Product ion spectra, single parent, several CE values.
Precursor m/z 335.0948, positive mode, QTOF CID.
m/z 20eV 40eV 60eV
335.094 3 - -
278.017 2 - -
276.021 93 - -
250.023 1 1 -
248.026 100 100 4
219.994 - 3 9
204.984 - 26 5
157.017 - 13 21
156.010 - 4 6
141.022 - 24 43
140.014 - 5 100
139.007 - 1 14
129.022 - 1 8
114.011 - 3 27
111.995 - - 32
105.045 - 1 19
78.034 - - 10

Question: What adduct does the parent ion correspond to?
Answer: [M+H]+
Question: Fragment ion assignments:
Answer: 276.021 C9H11ClN3O3S+, 248.026 C8H11ClN3O2S+, 204.984 C6H6ClN2O2S+, 141.022 C6H6ClN2+, 114.011 C5H5ClN+, 111.995 C5H3ClN+, 105.045 C6H5N2+
Question: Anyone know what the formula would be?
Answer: C12H19ClN4O3S
Question: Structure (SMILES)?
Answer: CCCNC(=O)CNS(=O)(=O)c1cnc(NCC)c(Cl)c1
